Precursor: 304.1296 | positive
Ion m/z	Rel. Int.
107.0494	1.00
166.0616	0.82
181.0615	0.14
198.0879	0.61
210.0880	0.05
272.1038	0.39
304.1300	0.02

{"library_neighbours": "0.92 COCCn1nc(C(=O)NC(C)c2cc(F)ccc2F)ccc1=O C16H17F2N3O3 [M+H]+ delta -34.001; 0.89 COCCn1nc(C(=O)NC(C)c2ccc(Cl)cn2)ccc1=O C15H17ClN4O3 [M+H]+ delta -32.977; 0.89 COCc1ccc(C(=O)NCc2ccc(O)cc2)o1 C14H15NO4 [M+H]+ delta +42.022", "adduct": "[M+H]+", "formula": "C15H17N3O4", "fragments": "272.1038 C14H14N3O3+; 210.0880 C9H12N3O3+; 198.0879 C8H12N3O3+; 181.0615 C8H9N2O3+; 166.0616 C7H8N3O2+; 107.0494 C7H7O+", "diagnostic_ions": "107.0494 = hydroxybenzyl", "smiles": "COCCn1nc(C(=O)NCc2ccc(O)cc2)ccc1=O", "instrument": "Bruker timsTOF Pro 2", "collision_energy": "20 eV", "ccs": "177.8"}
